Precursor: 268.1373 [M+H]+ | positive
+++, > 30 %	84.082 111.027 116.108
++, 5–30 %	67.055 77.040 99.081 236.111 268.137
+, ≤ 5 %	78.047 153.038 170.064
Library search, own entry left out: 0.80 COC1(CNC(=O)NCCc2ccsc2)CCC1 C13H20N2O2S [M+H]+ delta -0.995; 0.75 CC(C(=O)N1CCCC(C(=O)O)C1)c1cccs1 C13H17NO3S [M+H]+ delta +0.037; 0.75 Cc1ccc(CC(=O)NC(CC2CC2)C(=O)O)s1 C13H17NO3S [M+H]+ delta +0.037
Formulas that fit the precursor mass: C12H15F2N5 (+1.8 ppm), C14H21NO2S (+2.7 ppm), C10H21NO7 (-6.7 ppm), C11H19F2NO4 (+6.8 ppm); 11 CHNOPSFCl formulas within 10 ppm
Assigned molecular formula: C14H21NO2S
Assigned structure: COCC1(NC(=O)CCc2ccc(C)s2)CCC1
Instrument: Bruker timsTOF Pro 2
Energy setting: stepped 20/40/60 eV
CCS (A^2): 157.0
